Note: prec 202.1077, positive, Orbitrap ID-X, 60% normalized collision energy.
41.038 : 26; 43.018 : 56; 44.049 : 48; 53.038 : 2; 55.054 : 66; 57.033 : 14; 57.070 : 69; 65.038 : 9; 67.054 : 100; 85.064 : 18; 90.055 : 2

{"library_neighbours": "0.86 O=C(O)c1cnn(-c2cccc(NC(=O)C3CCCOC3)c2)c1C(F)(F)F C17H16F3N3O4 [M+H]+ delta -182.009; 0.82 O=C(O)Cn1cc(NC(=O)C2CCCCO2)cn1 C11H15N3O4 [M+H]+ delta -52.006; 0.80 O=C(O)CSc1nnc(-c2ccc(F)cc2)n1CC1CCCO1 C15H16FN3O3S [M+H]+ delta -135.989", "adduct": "[M+H]+", "neutral_mass": "201.1001", "formula": "C9H15NO4", "diagnostic_ions": "57.070 = butyl cation", "smiles": "CC(NC(=O)C1CCOCC1)C(=O)O", "name": "2-(oxan-4-ylformamido)propanoic acid"}
